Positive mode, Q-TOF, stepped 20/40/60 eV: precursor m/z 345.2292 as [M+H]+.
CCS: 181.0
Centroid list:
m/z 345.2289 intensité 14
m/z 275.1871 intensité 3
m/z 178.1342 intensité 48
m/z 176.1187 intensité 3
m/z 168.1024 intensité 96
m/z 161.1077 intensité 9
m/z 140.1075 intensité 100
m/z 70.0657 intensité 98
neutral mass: 344.2212
formula: C19H28N4O2
smiles: C1CN(C(=O)C2CCCN2C(=O)CCC)CCC1c1nccc(C)n1
